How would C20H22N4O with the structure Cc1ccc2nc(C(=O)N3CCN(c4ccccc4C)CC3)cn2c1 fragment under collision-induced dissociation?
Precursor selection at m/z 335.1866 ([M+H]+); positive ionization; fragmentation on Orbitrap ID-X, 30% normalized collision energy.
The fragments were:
high [above 30% of base peak]: [202.0975 [C11H12N3O+]]
mid [5-30%]: [335.1871 [C20H23N4O+] / 292.1452 [C18H18N3O+] / 228.1133 [C13H14N3O+]]
low [below 5%]: [317.1769 [C20H21N4+]]
